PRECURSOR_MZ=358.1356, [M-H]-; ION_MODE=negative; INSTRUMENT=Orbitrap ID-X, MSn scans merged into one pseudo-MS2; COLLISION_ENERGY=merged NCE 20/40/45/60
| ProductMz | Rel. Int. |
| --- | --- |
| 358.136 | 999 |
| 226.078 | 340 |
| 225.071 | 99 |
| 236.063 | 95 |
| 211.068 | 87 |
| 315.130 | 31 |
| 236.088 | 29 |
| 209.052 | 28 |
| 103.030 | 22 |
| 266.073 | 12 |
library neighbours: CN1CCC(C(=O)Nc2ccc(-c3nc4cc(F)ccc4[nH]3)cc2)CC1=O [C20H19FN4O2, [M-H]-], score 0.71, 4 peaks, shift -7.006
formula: C22H18FN3O
fragments: 236.063 C14H7FN3-, 226.078 C13H9FN3-, 211.068 C13H8FN2-
smiles: O=C(CCc1ccccc1)Nc1c(-c2ccc(F)cc2)nc2ccccn12
